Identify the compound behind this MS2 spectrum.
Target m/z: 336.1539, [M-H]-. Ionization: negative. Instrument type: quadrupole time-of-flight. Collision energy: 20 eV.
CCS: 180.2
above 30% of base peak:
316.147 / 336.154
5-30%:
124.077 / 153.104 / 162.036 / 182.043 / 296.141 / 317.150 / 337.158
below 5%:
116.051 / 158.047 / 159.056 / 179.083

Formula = C17H21F2N3O2
Smiles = CN1CC2C(CCCN2C(=O)NC(c2ccccc2)C(F)F)C1=O
